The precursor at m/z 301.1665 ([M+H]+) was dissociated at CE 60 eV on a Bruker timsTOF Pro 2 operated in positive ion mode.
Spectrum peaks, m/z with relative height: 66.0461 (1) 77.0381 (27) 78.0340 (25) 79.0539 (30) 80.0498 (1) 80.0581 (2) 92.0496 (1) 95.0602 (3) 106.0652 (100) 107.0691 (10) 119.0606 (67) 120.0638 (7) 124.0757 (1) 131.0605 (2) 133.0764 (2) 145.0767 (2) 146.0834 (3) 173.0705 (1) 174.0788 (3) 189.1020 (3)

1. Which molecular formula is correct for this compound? C16H20N4O2
2. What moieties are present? amide; methoxy; pyridine; pyrrolidine; imidazole
3. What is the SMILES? CCc1ccnc(C(=O)N2CC(OC)CC2c2ncc[nH]2)c1
